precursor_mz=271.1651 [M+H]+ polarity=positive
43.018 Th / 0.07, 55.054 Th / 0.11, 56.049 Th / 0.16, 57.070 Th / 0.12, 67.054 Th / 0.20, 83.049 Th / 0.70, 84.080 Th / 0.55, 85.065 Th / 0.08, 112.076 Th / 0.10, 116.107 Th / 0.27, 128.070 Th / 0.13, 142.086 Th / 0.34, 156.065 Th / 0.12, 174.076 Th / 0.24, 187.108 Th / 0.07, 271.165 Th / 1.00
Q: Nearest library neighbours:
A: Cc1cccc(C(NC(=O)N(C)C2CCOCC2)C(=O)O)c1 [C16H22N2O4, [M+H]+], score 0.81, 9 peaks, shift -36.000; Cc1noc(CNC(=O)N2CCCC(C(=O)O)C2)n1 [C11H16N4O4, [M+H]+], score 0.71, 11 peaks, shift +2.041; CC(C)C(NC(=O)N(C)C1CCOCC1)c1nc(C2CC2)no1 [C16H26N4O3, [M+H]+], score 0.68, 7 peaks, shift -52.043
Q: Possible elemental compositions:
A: C11H24F2N2OS (+0.3 ppm), C13H22N2O4 (-0.5 ppm), C8H23ClN6O2 (+2.7 ppm), C10H23FN2O5 (-4.7 ppm); 6 CHNOPSFCl formulas within 5 ppm
Q: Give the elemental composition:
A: C13H22N2O4
Q: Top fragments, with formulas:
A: 142.086 C7H12NO2+; 116.107 C6H14NO+; 84.080 C5H10N+; 83.049 C5H7O+; 67.054 C5H7+
Q: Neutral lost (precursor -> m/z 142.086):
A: C6H11NO2
Q: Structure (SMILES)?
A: CN(C(=O)N1CCCC(C(=O)O)C1)C1CCOCC1
Q: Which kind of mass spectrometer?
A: Orbitrap ID-X
Q: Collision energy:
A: NCE 15/20/60 merged
